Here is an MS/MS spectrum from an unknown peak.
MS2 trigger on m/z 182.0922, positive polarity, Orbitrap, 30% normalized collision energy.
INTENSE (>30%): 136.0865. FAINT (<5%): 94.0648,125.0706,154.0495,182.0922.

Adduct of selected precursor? [M+H]+
Neutral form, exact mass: 181.0851
Q: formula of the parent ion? C8H12N3O2+
Which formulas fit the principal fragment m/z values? 136.0865 C7H10N3+
Which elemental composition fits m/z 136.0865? C7H10N3+
Which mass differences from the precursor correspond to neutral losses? CH2O2 (formic acid (or H2O + CO)) to 136.0865
From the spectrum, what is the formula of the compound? C8H11N3O2
Sum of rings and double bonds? 5
Which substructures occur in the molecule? carboxylic acid; pyrimidine
Report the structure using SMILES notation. Cc1cc(C)nc(NCC(=O)O)n1
